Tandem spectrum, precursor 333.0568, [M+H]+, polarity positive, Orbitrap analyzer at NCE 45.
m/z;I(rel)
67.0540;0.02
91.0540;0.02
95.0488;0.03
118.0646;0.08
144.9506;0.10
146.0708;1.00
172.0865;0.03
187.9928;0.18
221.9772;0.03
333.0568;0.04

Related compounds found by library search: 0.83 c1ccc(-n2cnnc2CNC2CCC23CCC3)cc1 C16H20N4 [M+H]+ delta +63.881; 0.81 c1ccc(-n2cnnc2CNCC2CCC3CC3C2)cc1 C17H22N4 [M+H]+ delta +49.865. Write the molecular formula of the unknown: C15H13ClN4OS. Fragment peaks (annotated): 187.9928 C7H7ClNOS+; 172.0865 C10H10N3+; 146.0708 C8H8N3+; 144.9506 C5H2ClOS+. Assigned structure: s1c(Cl)ccc1C(=O)NCCn1ccc(-c2ccncc2)n1.
